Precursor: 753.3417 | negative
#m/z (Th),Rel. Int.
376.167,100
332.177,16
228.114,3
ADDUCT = [2M-H]-
FORMULA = C22H23N3O3
GROUPS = carboxylic acid, amide, benzene ring, pyrazole
SMILES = Cc1cc(C)n(Cc2cccc(C(=O)NC(Cc3ccccc3)C(=O)O)c2)n1
INSTRUMENT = Bruker timsTOF Pro 2
COLLISION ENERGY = 40 eV
CCS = 275.8
